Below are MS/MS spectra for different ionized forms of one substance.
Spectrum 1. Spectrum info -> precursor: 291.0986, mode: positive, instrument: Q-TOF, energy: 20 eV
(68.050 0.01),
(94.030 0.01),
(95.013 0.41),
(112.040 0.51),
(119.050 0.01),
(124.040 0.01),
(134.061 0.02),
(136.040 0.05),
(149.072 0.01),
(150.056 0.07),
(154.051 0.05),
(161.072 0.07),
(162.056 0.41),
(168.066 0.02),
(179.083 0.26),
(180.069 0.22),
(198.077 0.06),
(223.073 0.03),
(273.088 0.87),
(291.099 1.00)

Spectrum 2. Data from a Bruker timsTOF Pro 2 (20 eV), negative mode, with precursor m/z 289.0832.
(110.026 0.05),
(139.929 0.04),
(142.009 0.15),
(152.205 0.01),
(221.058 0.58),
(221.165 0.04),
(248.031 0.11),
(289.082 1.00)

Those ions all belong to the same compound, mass 290.0913 from 291.0986 as [M+H]+; 290.0905 from 289.0832 as [M-H]-.
Formula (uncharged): C14H14N2O5. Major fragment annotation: from the [M-H]- precursor, 221.058 C10H9N2O4-; 110.026 C5H4NO2-. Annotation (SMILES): O=C(NC1COCC1NC(=O)c1ccco1)c1ccco1.
